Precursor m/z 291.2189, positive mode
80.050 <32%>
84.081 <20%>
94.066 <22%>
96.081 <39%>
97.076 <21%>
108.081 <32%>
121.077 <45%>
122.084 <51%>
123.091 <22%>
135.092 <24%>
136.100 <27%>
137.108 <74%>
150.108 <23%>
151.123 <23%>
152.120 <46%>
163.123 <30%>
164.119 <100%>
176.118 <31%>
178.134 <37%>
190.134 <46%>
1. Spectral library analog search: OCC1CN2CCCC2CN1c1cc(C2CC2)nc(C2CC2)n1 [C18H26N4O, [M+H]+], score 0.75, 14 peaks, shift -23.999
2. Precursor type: [M+H]+
3. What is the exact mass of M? 290.2107
4. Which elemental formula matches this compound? C16H26N4O
5. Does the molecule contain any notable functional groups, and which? alcohol; tertiary amine; piperazine; pyrrolidine; pyrimidine
6. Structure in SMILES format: CCc1cc(N2CC3CCCN3CC2CO)nc(CC)n1
7. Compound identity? [(3R,8aS)-2-(2,6-diethylpyrimidin-4-yl)-octahydropyrrolo[1,2-a]pyrazin-3-yl]methanol
8. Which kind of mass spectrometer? Bruker timsTOF Pro 2
9. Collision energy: 60 eV
10. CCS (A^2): 175.1
